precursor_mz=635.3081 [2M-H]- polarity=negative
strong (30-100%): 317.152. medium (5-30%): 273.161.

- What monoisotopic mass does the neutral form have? 318.1580
- Anyone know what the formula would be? C17H22N2O4
- Proper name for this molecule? 3-[3-methyl-4-(morpholin-4-yl)pyrrolidine-1-carbonyl]benzoic acid
- Propose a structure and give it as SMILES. CC1CN(C(=O)c2cccc(C(=O)O)c2)CC1N1CCOCC1
- Instrument: Bruker timsTOF Pro 2
- Which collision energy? 40 eV
- CCS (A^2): 253.7
